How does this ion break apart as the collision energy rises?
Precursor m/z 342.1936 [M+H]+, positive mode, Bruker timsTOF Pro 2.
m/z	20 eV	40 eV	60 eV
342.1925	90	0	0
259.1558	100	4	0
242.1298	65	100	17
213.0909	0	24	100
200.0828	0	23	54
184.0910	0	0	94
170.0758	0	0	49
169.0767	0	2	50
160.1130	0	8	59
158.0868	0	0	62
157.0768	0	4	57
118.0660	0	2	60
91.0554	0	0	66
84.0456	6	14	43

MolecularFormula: C18H23N5O2. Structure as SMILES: CCCc1c(NC(=O)NC2CNC(=O)C2)cnn1-c1ccc(C)cc1.
